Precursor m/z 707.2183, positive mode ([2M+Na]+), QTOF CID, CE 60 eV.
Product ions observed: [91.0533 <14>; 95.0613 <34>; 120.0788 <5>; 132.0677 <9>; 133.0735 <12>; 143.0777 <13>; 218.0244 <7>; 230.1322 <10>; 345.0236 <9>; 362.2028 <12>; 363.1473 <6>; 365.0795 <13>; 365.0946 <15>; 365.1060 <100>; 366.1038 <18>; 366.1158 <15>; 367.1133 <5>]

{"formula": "C17H18N4O2S", "fragments": "95.0613 C5H7N2+, 91.0533 C7H7+", "smiles": "COc1ccc(-c2ncc(C(=O)N(C)Cc3nccn3C)s2)cc1"}
